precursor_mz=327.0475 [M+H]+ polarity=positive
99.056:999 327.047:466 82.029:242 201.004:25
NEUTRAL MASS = 326.0395
CANDIDATE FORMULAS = C13H14N2O4S2 (+2.2 ppm), C10H19Cl2F2O3P (-4.5 ppm), C12H9F2N4O3P (+6.7 ppm), C18H12Cl2N2 (+7.6 ppm); 106 CHNOPSFCl formulas within 10 ppm
FORMULA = C13H14N2O4S2
SMILES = Cc1cc(NC(=O)CSc2ccc(S(C)(=O)=O)cc2)on1
NAME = 2-[(4-methanesulfonylphenyl)sulfanyl]-N-(3-methyl-1,2-oxazol-5-yl)acetamide
INSTRUMENT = Bruker timsTOF Pro 2
COLLISION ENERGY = 20 eV
CCS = 158.9
